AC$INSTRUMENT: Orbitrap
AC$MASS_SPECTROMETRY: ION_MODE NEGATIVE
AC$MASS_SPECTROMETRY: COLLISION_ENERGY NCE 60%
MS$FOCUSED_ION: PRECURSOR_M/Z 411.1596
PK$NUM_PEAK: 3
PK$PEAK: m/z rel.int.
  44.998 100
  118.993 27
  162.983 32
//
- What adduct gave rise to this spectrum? [M+Cl]-
- Provide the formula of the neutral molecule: C22H24N4O2
- How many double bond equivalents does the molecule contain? 13
- Compound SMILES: N#Cc1ccc(OC2CCN(C(=O)NC(c3ccccc3)C3CCC3)C2)nc1
